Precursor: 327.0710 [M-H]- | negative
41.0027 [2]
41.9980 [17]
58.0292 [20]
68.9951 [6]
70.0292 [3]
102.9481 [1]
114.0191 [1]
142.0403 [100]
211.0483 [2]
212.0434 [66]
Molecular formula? C13H11F3N4O3
Precursor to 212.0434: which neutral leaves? C4H5NO3
Characteristic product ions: 41.9980 = cyanate
Give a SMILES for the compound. NC(=O)CC(Nc1nc(C(F)(F)F)nc2ccccc12)C(=O)O
Instrument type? Orbitrap ID-X
Energy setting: 60% (normalized)
